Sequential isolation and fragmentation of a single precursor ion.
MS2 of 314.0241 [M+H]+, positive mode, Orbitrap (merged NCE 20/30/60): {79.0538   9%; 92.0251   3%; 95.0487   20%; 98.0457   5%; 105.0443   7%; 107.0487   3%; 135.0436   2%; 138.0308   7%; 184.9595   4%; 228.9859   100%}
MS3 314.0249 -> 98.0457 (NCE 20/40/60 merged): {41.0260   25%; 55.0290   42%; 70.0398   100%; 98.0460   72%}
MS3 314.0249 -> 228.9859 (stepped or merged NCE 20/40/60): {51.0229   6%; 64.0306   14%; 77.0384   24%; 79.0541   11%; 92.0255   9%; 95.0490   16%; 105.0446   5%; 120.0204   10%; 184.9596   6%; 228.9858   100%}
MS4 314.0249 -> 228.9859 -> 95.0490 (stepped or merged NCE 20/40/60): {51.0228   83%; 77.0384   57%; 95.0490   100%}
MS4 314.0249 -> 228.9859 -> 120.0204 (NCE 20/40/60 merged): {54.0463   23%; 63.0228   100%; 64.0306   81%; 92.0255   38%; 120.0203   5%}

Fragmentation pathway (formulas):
C10H13BrN5O2+ -(C8H9BrO2)-> C2H4N5+
C10H13BrN5O2+ -(CH3N5)-> C9H10BrO2+
{"formula": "C10H12BrN5O2", "smiles": "c1(Br)cc(CNc2nn[nH]n2)cc(OC)c1OC"}
